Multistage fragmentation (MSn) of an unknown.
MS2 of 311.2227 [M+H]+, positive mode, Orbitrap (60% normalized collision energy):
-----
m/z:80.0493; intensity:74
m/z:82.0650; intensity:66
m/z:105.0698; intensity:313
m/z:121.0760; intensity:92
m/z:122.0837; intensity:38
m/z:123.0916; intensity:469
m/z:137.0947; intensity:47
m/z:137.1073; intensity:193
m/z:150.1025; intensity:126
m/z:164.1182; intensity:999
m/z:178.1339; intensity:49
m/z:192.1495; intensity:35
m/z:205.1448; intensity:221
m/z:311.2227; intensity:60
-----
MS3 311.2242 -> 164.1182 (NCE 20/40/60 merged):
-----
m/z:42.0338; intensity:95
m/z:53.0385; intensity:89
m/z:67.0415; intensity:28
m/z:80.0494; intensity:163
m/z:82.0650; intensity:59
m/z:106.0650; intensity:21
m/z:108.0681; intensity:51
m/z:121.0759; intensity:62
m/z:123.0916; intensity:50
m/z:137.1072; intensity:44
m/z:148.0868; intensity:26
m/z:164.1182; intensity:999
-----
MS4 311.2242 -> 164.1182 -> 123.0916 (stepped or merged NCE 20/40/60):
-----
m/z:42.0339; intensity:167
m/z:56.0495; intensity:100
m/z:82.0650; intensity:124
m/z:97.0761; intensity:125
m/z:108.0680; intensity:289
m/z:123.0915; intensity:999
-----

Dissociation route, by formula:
C19H27N4+ -(C10H13N)-> C9H14N3+ -(C2H3N)-> C7H11N2+
So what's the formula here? C19H26N4
What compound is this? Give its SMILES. Cc1nc(C)c(C)c(N2CCN(CCc3ccccc3)CC2)n1
Compound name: 2,4,5-trimethyl-6-[4-(2-phenylethyl)piperazin-1-yl]pyrimidine
